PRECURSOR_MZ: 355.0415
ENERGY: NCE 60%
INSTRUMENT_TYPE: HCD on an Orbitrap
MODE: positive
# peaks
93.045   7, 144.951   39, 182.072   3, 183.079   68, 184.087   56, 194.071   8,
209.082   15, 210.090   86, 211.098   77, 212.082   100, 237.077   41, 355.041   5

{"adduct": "[M+H]+", "formula": "C17H11ClN4OS", "smiles": "O=C(Nc1ccc(-c2nc3ccncc3[nH]2)cc1)c1csc(Cl)c1"}
